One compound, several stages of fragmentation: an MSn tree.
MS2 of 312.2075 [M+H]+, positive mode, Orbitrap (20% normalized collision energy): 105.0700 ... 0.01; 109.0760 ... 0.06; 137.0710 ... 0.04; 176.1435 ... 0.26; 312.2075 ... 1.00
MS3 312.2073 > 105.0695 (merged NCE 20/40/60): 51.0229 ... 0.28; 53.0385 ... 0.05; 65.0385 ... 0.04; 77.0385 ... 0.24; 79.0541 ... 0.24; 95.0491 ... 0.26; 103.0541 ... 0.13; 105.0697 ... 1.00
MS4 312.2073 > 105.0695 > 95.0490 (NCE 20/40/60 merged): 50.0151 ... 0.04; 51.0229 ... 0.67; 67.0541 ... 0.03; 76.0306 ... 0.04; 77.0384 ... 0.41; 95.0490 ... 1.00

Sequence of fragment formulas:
C19H26N3O+ -(C11H17N3O)-> C8H9+
- Which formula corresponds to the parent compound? C19H25N3O
- What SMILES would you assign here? Cc1ccccc1CC1CCCN1C(=O)Cc1c(C)n[nH]c1C
